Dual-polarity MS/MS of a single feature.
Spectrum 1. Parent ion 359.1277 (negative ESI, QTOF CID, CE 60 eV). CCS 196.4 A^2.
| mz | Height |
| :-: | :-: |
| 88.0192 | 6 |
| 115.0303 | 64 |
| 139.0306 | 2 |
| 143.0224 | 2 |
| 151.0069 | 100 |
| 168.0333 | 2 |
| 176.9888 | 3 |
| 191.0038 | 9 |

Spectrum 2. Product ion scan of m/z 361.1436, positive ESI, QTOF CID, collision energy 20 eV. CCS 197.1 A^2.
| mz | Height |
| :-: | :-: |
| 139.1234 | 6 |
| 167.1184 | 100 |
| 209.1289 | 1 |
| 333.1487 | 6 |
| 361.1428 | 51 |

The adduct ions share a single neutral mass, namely 360.1350 from 359.1277 as [M-H]-; 360.1363 from 361.1436 as [M+H]+.
formula	C18H21ClN4O2
fragments	from the [M+H]+ precursor, 333.1487 C17H22ClN4O+, 167.1184 C9H15N2O+, 139.1234 C8H15N2+
smiles	N#Cc1ccc(NC(=O)CCN2CC(=O)NC3CCCCC32)cc1Cl
